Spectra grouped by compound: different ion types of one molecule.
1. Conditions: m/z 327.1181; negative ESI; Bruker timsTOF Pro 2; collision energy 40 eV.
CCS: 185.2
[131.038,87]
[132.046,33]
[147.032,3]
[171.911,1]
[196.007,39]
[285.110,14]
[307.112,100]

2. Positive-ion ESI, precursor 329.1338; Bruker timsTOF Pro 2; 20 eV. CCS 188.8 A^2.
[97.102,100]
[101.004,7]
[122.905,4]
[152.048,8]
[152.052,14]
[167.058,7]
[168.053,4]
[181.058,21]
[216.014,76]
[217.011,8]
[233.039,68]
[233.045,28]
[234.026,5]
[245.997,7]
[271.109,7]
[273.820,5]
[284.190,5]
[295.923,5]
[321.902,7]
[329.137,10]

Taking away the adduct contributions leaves 328.1254 from 327.1181 as [M-H]-; 328.1265 from 329.1338 as [M+H]+.
1. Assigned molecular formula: C15H21FN2O3S
2. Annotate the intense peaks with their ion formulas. from the [M+H]+ precursor, 233.039 C8H10FN2O3S+; 216.014 C8H7FNO3S+; 97.102 C7H13+
3. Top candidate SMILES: CC(=O)Nc1cc(S(=O)(=O)NCC2(C)CCCC2)ccc1F
